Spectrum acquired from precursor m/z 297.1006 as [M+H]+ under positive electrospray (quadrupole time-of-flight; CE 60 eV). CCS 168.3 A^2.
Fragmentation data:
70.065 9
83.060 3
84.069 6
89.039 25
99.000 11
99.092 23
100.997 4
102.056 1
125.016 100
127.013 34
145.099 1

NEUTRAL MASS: 296.0928
PRECURSOR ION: C14H18ClN2O3+
FRAGMENTS: 125.016 C7H6Cl+, 99.092 C5H11N2+, 89.039 C7H5+, 84.069 C4H8N2+, 70.065 C4H8N+
DIAGNOSTIC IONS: 125.016 = chlorobenzyl
FORMULA: C14H17ClN2O3
RDBE: 7
SMILES: O=C(O)CN1CCN(C(=O)Cc2ccccc2Cl)CC1
